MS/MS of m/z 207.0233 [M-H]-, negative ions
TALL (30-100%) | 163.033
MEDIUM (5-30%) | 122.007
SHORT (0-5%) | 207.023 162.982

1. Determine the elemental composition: C9H8N2O2S
2. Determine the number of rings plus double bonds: 7
3. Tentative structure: Cc1nc(-c2c[nH]cc2C(=O)O)cs1
4. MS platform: Orbitrap ID-X
5. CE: 20% (normalized)
